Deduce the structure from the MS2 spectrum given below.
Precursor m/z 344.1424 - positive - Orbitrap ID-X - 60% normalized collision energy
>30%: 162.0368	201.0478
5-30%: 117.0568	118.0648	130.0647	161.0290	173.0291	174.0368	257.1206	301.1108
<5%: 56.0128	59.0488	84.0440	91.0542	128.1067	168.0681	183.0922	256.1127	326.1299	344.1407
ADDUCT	[M+H]+
FORMULA	C18H21N3O2S
SMILES	CC1CN(C(=O)Cn2cc(SCC#N)c3ccccc32)CC(C)O1
